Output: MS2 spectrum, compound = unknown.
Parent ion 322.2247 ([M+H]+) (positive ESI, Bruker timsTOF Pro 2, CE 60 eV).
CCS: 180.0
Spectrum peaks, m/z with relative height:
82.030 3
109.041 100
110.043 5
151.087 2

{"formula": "C16H27N5O2", "smiles": "Cc1c(C(=O)N2CCCC(NC(=O)N(C)C)C2)cnn1C(C)C"}
